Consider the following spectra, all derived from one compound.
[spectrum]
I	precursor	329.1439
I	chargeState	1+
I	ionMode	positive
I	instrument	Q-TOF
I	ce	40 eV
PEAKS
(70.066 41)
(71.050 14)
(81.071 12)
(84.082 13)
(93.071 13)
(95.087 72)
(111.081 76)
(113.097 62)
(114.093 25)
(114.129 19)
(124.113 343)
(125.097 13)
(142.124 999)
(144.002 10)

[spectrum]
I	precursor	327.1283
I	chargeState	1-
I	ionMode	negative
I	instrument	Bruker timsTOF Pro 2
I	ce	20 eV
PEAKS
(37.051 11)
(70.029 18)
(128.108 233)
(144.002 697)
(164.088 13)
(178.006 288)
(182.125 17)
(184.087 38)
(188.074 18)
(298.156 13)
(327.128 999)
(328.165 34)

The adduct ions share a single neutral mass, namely 328.1366 from 329.1439 as [M+H]+, 328.1356 from 327.1283 as [M-H]-.
Formula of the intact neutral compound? C16H22ClFN2O2
Top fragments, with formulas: from the [M-H]- precursor, 178.006 C9H5ClNO-, 144.002 C6H4ClFN-, 128.108 C7H14NO-
Structure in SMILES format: CCC1(CO)CCCN1CCC(=O)Nc1ccc(Cl)cc1F
